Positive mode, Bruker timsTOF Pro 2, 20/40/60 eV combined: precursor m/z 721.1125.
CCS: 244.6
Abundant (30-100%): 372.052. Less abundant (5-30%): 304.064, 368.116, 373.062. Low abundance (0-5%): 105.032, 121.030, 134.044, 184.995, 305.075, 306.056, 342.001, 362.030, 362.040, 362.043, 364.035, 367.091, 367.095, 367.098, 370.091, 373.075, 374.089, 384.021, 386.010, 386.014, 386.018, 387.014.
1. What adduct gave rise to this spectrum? [2M+Na]+
2. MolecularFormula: C16H15NO6S
3. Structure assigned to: (2R)-2-(1,3-dioxaindane-4-sulfonamido)-3-phenylpropanoic acid
4. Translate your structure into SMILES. O=C(O)C(Cc1ccccc1)NS(=O)(=O)c1cccc2c1OCO2
